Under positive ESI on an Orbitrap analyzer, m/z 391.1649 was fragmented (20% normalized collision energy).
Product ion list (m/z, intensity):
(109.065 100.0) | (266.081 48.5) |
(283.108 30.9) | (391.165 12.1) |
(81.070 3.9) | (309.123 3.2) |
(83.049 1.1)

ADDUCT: [M+H]+
FORMULA: C23H22N2O4
SMILES: CCN1C(=O)c2ccccc2Oc2ccc(C(=O)NC(C)Cc3ccco3)cc21
NAME: 10-ETHYL-N-[1-(2-FURYL)-2-PROPANYL]-11-OXO-10,11-DIHYDRODIBENZO[B,F][1,4]OXAZEPINE-8-CARBOXAMIDE
